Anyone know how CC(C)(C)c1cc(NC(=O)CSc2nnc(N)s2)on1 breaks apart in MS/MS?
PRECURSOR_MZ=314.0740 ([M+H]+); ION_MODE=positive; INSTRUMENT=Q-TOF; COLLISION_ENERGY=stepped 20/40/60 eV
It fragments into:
173.980/100 [C4H4N3OS2+]
141.103/51 [C7H13N2O+]
98.035/36
175.975/10
70.040/7
85.039/5 [C3H5N2O+]
314.075/3 [C11H16N5O2S2+]
172.995/2 [C4H5N4S2+]
Collision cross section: 175.6
